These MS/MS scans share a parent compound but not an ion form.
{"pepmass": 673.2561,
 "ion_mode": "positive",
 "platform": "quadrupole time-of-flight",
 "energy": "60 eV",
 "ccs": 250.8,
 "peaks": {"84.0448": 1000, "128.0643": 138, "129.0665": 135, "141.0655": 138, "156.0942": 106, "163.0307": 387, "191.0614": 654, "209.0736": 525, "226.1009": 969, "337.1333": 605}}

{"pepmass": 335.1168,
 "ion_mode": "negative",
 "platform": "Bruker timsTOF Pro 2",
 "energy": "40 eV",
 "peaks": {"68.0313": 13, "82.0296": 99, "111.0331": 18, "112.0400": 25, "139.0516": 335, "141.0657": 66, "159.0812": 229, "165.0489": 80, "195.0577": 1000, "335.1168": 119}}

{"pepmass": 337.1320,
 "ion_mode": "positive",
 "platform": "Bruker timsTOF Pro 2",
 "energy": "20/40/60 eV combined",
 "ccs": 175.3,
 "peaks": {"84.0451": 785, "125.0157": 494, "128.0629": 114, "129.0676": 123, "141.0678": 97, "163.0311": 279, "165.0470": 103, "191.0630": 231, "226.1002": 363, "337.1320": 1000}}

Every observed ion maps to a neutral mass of 336.1244 from 673.2561 as [2M+H]+, 336.1241 from 335.1168 as [M-H]-, 336.1247 from 337.1320 as [M+H]+.
formula	C17H21ClN2O3
fragments	from the [M+H]+ precursor, 226.1002 C12H17ClNO+, 191.0630 C12H12Cl+, 163.0311 C10H8Cl+, 125.0157 C7H6Cl+, 84.0451 C4H6NO+
smiles	O=C1CCC(C(=O)NCC2(c3cccc(Cl)c3)CCOCC2)N1
name	N-{[4-(3-chlorophenyl)oxan-4-yl]methyl}-5-oxopyrrolidine-2-carboxamide
